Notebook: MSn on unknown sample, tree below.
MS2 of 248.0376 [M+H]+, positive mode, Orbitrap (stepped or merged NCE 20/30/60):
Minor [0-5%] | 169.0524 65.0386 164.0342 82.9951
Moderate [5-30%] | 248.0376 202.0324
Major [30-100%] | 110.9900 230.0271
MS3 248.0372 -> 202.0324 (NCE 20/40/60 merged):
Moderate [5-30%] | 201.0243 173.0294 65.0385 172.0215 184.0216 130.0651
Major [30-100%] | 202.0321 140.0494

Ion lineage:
C12H10NO3S+ -(CH2O2)-> C11H8NOS+
Formula	C12H9NO3S
Smiles	O=C(O)c1cccc(NC(=O)c2cccs2)c1
